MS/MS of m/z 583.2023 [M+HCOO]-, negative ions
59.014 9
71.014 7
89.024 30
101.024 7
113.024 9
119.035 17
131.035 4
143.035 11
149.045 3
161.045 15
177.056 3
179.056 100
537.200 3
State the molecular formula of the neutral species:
C26H34O12
Functional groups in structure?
phenol; alcohol; methoxy; glycoside; benzene ring
Predicted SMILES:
COc1ccc(C(OC2OC(CO)C(O)C(O)C2O)C(CO)Oc2ccc(C=CCO)cc2OC)cc1O
MS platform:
Orbitrap ID-X
Which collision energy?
NCE 15
